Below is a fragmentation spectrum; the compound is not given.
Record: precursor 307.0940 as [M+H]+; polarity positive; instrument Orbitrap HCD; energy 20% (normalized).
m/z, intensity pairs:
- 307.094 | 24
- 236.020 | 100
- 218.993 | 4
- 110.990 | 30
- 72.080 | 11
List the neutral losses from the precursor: C4H9N (pyrrolidine) to 236.020. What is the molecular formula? C15H18N2OS2. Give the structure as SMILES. O=C(NCC(c1ccsc1)N1CCCC1)c1cccs1.
